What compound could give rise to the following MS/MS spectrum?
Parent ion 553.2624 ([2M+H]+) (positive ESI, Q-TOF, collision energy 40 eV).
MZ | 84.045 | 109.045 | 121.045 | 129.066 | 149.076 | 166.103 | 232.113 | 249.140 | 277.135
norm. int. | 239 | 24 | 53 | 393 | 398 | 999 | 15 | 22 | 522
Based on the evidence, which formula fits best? C15H17FN2O2
Annotation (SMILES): c1(F)ccc(C2(CNC(=O)C3CCC(=O)N3)CC2)cc1
